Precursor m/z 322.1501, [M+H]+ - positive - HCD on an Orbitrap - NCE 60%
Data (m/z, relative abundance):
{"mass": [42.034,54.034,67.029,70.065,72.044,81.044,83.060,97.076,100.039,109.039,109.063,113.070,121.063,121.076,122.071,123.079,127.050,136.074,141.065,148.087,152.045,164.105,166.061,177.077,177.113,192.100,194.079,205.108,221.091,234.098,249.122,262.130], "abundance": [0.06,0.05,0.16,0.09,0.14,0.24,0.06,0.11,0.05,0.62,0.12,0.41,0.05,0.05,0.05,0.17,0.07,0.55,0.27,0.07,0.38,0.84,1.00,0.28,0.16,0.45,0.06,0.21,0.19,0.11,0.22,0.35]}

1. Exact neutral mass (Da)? 321.1437
2. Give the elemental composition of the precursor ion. C14H20N5O4+
3. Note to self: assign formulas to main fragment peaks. 262.130 C12H16N5O2+, 234.098 C10H12N5O2+, 177.077 C8H9N4O+, 136.074 C6H8N4+, 70.065 C4H8N+
4. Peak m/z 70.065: C4H8N+
5. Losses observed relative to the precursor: C4H8O2 (C4H8O2) to 234.098
6. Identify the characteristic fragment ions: 70.065 = pyrrolinium (proline/pyrrolidine immonium)
7. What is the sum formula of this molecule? C14H19N5O4
8. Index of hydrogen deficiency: 8
9. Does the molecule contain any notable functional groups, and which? ester, methoxy, aniline nitrogen, pyrrolidine, imidazole, pyrimidine
10. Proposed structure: COC(=O)Cn1c(N2CCCC2)nc2c1c(=O)n(C)c(=O)n2C
